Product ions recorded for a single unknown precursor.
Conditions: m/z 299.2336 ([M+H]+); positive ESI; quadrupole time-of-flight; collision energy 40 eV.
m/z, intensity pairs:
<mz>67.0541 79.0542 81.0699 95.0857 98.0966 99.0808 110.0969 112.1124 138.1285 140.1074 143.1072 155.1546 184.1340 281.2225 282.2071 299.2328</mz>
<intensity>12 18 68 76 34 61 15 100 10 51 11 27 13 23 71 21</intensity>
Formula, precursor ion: C16H31N2O3+
Name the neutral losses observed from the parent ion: H3N (ammonia) to 282.2071
Molecular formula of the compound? C16H30N2O3
Does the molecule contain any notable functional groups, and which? amide, primary amine, piperidine
Tentative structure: CC(OCC1CCCCO1)C(=O)N1CCCC(C)C1CN
Name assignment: 1-[2-(aminomethyl)-3-methylpiperidin-1-yl]-2-[(oxan-2-yl)methoxy]propan-1-one
